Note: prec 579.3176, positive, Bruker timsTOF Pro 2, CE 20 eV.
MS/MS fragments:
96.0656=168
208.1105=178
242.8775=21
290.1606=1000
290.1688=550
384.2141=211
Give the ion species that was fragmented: [2M+H]+
Provide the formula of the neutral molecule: C14H19N5O2
Structure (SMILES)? Cc1n[nH]cc1CNC(=O)c1n[nH]c2c1CC(C)OC2C
